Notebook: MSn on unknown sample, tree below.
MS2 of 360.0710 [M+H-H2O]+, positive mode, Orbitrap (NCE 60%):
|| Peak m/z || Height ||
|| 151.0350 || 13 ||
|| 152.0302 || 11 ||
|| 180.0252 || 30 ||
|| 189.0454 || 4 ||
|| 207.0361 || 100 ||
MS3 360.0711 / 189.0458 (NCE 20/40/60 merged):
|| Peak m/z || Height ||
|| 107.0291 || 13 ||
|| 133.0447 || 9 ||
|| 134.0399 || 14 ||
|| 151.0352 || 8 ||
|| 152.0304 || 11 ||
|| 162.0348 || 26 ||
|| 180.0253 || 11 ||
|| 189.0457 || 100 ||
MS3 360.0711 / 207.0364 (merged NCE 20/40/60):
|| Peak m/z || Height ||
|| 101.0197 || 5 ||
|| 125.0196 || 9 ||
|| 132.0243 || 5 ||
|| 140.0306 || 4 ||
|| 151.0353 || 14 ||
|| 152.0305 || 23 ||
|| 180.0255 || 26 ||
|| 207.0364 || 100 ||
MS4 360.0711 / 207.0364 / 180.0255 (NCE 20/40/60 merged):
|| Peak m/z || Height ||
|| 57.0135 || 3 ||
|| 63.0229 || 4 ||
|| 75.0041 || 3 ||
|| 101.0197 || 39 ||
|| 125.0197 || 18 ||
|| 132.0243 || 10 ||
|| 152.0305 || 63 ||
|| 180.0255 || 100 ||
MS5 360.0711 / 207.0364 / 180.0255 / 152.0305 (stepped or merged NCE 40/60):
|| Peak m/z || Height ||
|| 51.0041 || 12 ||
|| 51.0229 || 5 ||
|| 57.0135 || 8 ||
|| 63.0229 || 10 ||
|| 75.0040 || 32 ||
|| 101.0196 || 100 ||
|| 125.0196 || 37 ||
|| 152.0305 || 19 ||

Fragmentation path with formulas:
C18H13ClF2N3O+, minus C8H7ClFN gives C10H6FN2O+
C18H13ClF2N3O+, minus C8H8ClN gives C10H5F2N2O+, minus CHN gives C9H4F2NO+, minus CO gives C8H4F2N+
1. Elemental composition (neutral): C18H14ClF2N3O2
2. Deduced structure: c1(F)cccc(F)c1-c1[nH]ncc1C(=O)NCC(O)c1cccc(Cl)c1
